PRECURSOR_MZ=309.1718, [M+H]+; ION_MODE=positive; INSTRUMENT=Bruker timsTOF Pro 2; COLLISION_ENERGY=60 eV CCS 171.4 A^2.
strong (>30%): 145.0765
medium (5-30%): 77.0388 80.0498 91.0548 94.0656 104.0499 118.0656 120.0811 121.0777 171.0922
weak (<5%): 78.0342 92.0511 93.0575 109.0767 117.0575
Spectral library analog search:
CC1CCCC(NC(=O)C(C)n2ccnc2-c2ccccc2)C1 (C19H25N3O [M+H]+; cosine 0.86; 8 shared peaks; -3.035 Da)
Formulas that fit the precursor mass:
C18H20N4O (+2.6 ppm), C8H18F2N10O (+3.9 ppm), C18H28S2 (+4.2 ppm), C10H24N6O3S (+4.8 ppm); 24 CHNOPSFCl formulas within 10 ppm
Molecular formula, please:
C18H20N4O
Interpreted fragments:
145.0765 C9H9N2+, 94.0656 C6H8N+, 80.0498 C5H6N+
Which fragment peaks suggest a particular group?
77.0388 = phenyl
Functional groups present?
amide, benzene ring, imidazole
Give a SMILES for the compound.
CC(C(=O)NCCn1cccc1)n1ccnc1-c1ccccc1
